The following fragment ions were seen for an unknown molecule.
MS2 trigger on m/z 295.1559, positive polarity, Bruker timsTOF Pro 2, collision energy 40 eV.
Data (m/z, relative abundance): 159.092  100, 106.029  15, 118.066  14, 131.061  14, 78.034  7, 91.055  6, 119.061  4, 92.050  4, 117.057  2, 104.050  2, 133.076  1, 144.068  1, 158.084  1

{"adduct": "[M+H]+", "fragments": "159.092 C10H11N2+, 131.061 C8H7N2+, 119.061 C7H7N2+, 106.029 C6H4NO+, 78.034 C5H4N+", "formula": "C17H18N4O", "rdbe": "11", "groups": "amide, benzene ring, pyridine, imidazole", "smiles": "CCn1c(CN(C)C(=O)c2cccnc2)nc2ccccc21"}
